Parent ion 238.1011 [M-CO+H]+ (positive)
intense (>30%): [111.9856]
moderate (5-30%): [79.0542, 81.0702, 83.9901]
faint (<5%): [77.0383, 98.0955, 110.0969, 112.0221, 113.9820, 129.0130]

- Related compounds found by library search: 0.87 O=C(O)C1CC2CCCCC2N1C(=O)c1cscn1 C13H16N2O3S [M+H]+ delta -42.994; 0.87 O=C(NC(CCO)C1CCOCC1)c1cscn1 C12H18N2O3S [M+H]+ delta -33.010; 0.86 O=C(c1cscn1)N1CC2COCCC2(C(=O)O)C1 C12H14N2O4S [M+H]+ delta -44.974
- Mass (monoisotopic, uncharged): 265.0885
- Candidate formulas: C6H14F3N3O5 (+0.7 ppm), C12H15N3O2S (+0.9 ppm), C17H12FNO (-5.9 ppm), C14H16ClNO2 (+6.7 ppm), C8H15N3O7 (-8.5 ppm); 22 CHNOPSFCl formulas within 10 ppm
- Neutral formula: C12H15N3O2S
- Can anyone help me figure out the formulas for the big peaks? 111.9856 C4H2NOS+, 83.9901 C3H2NS+, 81.0702 C6H9+
- Calc. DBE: 7
- SMILES: C(=O)(c1cscn1)N1CC(=O)NC2CCCCC21
- What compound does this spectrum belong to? 4-(1,3-thiazole-4-carbonyl)-decahydroquinoxalin-2-one
- Instrument: Bruker timsTOF Pro 2
- CE: 40 eV
- CCS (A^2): 150.5
